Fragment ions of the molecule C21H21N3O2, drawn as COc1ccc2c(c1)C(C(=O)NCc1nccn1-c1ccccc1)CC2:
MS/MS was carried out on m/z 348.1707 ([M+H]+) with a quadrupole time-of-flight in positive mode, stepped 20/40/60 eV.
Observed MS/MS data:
INTENSE (30-100%): 157.076 348.171 147.081. MODERATE (5-30%): 174.103 91.055 130.066 156.069 117.066. FAINT (0-5%): 103.055 115.055.
